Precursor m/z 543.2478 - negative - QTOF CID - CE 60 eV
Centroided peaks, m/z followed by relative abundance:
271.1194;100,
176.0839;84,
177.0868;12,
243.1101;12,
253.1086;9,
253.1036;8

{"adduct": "[2M-H]-", "formula": "C14H16N4O2", "smiles": "C1CCC(c2cc(NC(=O)c3ccc(O)nc3)n[nH]2)C1", "name": "N-(5-cyclopentyl-1H-pyrazol-3-yl)-6-hydroxypyridine-3-carboxamide"}
